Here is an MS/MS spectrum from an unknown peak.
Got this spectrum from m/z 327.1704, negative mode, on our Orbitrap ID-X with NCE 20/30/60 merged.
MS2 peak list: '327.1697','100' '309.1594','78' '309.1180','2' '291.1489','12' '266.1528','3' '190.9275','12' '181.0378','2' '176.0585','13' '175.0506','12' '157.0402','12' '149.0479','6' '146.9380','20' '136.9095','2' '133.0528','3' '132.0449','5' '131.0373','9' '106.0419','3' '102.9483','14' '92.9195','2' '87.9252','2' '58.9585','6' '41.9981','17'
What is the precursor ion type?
[M-H]-
Monoisotopic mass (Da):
328.1787
The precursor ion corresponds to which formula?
C19H23N2O3-
Fragmentation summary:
309.1594 C19H21N2O2-, 291.1489 C19H19N2O-, 176.0585 C9H8N2O2-, 175.0506 C9H7N2O2-, 157.0402 C9H5N2O-, 149.0479 C8H7NO2-, 131.0373 C8H5NO-, 41.9981 CNO-
Annotation, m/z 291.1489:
C19H19N2O-
Mass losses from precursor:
H2O (water) to 309.1594; H4O2 (two waters) to 291.1489
Diagnostic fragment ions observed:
41.9981 = cyanate
Empirical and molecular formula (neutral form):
C19H24N2O3
Rings/DBs:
9
Class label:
Benzenoids > Benzene and substituted derivatives > Benzoic acids and derivatives
Please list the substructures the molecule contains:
amide, phenol, alcohol, secondary amine, benzene ring
Suggested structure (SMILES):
CC(CCc1ccccc1)NCC(O)c1ccc(O)c(C(N)=O)c1
Chemical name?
labetalol
